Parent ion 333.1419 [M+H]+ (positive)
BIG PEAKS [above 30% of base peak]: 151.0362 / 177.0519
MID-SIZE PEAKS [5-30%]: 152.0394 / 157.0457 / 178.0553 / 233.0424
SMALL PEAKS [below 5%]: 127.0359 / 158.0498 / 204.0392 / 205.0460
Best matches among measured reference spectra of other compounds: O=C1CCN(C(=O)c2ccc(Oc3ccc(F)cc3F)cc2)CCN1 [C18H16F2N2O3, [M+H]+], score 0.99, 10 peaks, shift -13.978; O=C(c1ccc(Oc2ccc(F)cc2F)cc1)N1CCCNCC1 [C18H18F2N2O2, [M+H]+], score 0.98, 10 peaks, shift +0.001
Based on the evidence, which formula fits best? C18H18F2N2O2
Precursor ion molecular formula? C18H19F2N2O2+
Moieties: amide, primary amine, benzene ring, piperidine, aryl fluoride
Compound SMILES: NC1CCN(C(=O)c2ccc(Oc3ccc(F)cc3F)cc2)CC1
Which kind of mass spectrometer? Bruker timsTOF Pro 2
CE: 60 eV
CCS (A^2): 181.5
